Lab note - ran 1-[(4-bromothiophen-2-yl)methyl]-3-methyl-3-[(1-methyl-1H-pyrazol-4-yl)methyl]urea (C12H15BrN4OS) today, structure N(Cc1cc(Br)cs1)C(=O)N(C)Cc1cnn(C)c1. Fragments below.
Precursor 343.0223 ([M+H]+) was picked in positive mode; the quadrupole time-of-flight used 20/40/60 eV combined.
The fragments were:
83.061 61 C4H7N2+
95.061 999 C5H7N2+
99.056 200 C4H7N2O+
126.103 39 C6H12N3+
162.922 32 C4H4BrS+
174.922 72 C5H4BrS+
343.022 151 C12H16BrN4OS+
Collision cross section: 163.6
